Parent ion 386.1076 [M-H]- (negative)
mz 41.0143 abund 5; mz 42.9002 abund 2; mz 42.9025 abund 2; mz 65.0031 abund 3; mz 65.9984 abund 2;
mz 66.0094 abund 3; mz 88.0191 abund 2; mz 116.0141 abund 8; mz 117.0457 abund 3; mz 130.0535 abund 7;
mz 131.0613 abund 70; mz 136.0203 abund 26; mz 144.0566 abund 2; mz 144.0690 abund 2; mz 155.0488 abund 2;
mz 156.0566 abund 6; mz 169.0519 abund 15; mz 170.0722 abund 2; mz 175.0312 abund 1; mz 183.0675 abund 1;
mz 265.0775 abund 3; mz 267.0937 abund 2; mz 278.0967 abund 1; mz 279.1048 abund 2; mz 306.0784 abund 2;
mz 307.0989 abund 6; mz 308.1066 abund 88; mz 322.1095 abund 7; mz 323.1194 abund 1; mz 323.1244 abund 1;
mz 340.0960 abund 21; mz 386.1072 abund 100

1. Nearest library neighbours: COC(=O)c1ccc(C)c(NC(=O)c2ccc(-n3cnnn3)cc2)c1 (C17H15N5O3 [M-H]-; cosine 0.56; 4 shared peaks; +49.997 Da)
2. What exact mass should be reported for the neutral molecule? 387.1165
3. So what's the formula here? C18H18FN5O2S
4. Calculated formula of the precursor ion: C18H17FN5O2S-
5. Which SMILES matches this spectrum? COc1cc(F)ccc1-c1ncnc(Nc2cccc(CS(C)(=N)=O)c2)n1
6. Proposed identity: Atuveciclib
7. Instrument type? Orbitrap ID-X, MSn scans merged into one pseudo-MS2
8. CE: merged NCE 20/30/40/60
